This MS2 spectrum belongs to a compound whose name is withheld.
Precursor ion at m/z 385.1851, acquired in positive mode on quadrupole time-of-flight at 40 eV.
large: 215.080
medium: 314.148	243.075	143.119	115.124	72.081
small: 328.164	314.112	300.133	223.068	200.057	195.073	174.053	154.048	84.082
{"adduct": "[M+H]+", "neutral_mass": "384.1773", "precursor_ion": "C18H24F3N4O2+", "fragments": "215.080 C10H10F3N2+, 143.119 C7H15N2O+, 115.124 C6H15N2+", "formula": "C18H23F3N4O2", "rdbe": "8", "groups": "amide, lactam, pyrimidine, trifluoromethyl", "smiles": "CCN1CCCN(C(=O)C2CCc3nc(C)nc(C(F)(F)F)c3C2)CC1=O"}
